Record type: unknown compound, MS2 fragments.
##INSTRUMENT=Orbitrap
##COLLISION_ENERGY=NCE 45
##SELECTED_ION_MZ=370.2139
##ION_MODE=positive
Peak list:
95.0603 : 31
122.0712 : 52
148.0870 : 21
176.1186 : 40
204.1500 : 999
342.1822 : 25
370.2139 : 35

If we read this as [M+H]+, the neutral should be 370.2139 - 1.0073 = 369.2066 Da.
Of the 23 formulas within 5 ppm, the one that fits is C21H27N3O3 (+3.7 ppm, RDBE 10).
Peak-by-peak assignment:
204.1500 C12H18N3+, loss of C9H10O3
176.1186 C10H14N3+, loss of C11H14O3
122.0712 C6H8N3+, loss of C15H20O3
95.0603 C5H7N2+, loss of C16H21NO3
Putative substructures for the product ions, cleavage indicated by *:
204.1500 *CCC1CCN(c2ccc(C)nn2)CC1
176.1186 *C1CCN(c2ccc(C)nn2)CC1
95.0603 *c1ccc(C)nn1
We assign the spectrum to Pirodavir, formula C21H27N3O3, SMILES O(CC)C(=O)c1ccc(OCCC2CCN(c3ccc(C)nn3)CC2)cc1.
